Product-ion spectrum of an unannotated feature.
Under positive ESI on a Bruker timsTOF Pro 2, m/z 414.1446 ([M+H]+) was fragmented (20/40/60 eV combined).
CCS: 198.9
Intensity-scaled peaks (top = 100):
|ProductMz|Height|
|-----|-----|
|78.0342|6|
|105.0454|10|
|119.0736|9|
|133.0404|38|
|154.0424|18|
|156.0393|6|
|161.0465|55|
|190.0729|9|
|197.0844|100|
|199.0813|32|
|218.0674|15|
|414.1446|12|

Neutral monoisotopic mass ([M+H]+): 414.1446 - 1.0073 = 413.1373 Da
Only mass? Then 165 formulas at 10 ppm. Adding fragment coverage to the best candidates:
C14H17F2N9O4 +0.4 ppm, 100%
C16H23N5O6S +1.0 ppm, 100%
C19H20ClN7O2 +1.5 ppm, 100%
On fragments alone C19H20ClN7O2 and C14H17F2N9O4 are a draw. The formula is C19H20ClN7O2 (+1.5 ppm, RDBE 13).
Top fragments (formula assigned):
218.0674 C9H8N5O2+, loss of C10H13ClN2
197.0844 C10H14ClN2+, loss of C9H7N5O2
161.0465 C7H5N4O+, loss of C12H16ClN3O
154.0424 C8H9ClN+, loss of C11H12N6O2
105.0454 C6H5N2+, loss of C13H16ClN5O2
Rough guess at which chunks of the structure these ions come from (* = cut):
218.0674 *C(=O)CNC(=O)c1cnc2c(c1)nnn2C
197.0844 *N1CCN(c2ccc(Cl)cc2)CC1
161.0465 *C(=O)c1cnc2c(c1)nnn2C
Formula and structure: C19H20ClN7O2; Cn1nnc2cc(C(=O)NCC(=O)N3CCN(c4ccc(Cl)cc4)CC3)cnc21
Closely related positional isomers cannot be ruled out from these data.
